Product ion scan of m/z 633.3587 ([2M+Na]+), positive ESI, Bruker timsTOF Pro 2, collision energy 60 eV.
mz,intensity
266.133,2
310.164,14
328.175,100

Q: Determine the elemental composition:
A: C15H23N5O2
Q: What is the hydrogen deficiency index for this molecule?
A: 7
